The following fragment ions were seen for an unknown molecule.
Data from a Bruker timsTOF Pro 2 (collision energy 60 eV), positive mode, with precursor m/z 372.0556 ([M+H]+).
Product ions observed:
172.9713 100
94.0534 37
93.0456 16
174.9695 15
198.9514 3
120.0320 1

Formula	C14H18BrN3O4
Smiles	COC(=O)CC1(NC(=O)Nc2ccncc2Br)CCOCC1
